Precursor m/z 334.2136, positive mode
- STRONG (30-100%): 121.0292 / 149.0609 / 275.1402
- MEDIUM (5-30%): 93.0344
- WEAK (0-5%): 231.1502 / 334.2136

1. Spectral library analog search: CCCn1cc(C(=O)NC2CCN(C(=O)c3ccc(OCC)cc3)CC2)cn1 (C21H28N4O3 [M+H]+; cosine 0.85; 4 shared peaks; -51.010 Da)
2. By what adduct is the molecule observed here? [M+H]+
3. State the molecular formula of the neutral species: C18H27N3O3
4. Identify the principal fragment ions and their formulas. 275.1402 C15H19N2O3+, 149.0609 C9H9O2+, 121.0292 C7H5O2+, 93.0344 C6H5O+
5. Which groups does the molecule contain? amide, urea, benzene ring, piperidine
6. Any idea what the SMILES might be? CCOc1ccc(C(=O)N2CCC(NC(=O)N(C)CC)CC2)cc1
7. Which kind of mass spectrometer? Bruker timsTOF Pro 2
8. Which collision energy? 20/40/60 eV combined
9. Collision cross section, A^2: 185.8
